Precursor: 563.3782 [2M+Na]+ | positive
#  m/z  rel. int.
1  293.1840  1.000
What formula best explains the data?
C14H26N2O3
Which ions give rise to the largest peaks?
293.1840 C14H26N2NaO3+
Instrument:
Bruker timsTOF Pro 2
Which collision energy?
20 eV
CCS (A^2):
240.0
